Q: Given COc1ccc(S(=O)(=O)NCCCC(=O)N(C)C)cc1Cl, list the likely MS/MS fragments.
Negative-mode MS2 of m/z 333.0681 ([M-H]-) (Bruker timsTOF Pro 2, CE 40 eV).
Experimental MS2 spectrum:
111.001 29 C6H4Cl-
125.988 33
140.999 41
141.983 24
189.950 62
204.968 100
217.969 37 C7H5ClNO3S-
219.984 68 C7H7ClNO3S-
Ion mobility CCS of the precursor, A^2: 178.7
